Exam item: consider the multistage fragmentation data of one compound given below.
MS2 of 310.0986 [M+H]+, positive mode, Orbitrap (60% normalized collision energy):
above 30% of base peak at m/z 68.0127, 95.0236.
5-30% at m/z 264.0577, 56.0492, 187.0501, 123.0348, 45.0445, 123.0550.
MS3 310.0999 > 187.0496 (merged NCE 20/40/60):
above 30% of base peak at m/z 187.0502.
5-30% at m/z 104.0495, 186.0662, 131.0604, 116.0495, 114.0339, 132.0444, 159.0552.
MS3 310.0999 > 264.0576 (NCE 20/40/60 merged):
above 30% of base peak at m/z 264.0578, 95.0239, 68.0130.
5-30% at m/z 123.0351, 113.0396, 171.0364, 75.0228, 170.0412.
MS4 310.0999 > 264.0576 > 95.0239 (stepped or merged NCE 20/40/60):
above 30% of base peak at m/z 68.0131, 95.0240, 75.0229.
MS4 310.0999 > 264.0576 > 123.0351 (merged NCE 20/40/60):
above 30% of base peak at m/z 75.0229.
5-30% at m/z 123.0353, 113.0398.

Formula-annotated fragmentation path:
C14H14F2N3O3+ -(C2H6O)-> C12H8F2N3O2+ -(C8H5F2NO)-> C4H3N2O+
Q: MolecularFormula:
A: C14H13F2N3O3
Q: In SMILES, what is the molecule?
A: c1cc(NC(=O)c2cc(OCC)ncn2)cc(OC(F)F)c1
